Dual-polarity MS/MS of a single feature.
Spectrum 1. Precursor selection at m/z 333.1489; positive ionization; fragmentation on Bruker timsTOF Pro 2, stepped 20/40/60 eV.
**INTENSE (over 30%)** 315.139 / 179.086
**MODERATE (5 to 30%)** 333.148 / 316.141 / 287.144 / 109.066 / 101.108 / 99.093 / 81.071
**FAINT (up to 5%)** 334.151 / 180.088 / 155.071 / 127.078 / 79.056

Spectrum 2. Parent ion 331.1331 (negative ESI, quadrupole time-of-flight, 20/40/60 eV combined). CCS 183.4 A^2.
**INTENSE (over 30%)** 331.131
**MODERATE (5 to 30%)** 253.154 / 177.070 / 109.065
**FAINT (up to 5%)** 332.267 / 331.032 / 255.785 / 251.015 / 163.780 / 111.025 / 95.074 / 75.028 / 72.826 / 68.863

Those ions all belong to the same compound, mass 332.1416 from 333.1489 as [M+H]+, 332.1404 from 331.1331 as [M-H]-.
FORMULA: C14H24N2O5S
FRAGMENTS: from the [M-H]- precursor, 253.154 C13H21N2O3-; 177.070 C6H13N2O2S-; 109.065 C7H9O-
SMILES: C1CCN(S(C)(=O)=O)CCN1C(=O)C1CCCC(C(=O)O)C1
